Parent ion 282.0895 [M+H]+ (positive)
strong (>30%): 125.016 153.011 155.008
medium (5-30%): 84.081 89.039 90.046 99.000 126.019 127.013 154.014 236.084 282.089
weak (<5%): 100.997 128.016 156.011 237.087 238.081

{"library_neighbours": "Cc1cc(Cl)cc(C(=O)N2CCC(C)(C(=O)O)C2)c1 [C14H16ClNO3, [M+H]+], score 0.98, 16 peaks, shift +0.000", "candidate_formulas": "C14H16ClNO3 (+1.3 ppm), C12H18ClF2NS (+2.0 ppm), C10H17F2N3S2 (-3.5 ppm), C10H14F3N3OS (+4.5 ppm); 31 CHNOPSFCl formulas within 10 ppm", "formula": "C14H16ClNO3", "neutral_losses": "CH2O2 (formic acid (or H2O + CO)) to 236.084", "smiles": "Cc1ccc(C(=O)N2CCCC2(C)C(=O)O)cc1Cl", "name": "1-(3-chloro-4-methylbenzoyl)-2-methylpyrrolidine-2-carboxylic acid", "instrument": "Bruker timsTOF Pro 2", "collision_energy": "stepped 20/40/60 eV", "ccs": "162.7"}
